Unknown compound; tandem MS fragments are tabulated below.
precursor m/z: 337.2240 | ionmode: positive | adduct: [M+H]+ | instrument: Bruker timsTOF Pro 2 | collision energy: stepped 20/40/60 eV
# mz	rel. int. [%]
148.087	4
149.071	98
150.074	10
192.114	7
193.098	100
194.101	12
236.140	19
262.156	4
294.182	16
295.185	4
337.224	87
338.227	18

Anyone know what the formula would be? C17H28N4O3. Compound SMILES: CC1Cc2c(C(=O)N3CCN(CCOC)CC3)nn(C)c2C(C)O1.
